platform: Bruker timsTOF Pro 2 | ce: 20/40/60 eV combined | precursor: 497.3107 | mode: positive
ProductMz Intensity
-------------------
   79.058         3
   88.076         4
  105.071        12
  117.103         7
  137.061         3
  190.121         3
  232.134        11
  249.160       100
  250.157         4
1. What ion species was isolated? [2M+H]+
2. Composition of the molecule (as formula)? C14H20N2O2
3. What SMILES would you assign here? Cc1cccc(CC(=O)N2CCOC(CN)C2)c1
4. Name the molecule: 1-[2-(aminomethyl)morpholin-4-yl]-2-(3-methylphenyl)ethan-1-one
